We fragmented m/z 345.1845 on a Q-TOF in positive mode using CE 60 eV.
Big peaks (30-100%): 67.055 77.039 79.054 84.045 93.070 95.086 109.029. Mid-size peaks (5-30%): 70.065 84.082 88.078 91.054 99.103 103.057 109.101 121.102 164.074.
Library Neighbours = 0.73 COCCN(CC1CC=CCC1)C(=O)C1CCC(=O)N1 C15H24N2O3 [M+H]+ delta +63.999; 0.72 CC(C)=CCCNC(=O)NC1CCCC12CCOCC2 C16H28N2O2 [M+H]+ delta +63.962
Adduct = [M+H]+
Formula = C16H28N2O4S
Fragments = 109.029 C6H5O2+; 95.086 C7H11+; 93.070 C7H9+; 84.045 C4H6NO+; 79.054 C6H7+
Groups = sulfone; urea
Smiles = CC1CN(C(=O)NC2CCOC3(CCCC3)C2)CC(C)S1(=O)=O
Name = 2,6-dimethyl-N-{6-oxaspiro[4.5]decan-9-yl}-1,1-dioxo-1lambda6-thiomorpholine-4-carboxamide
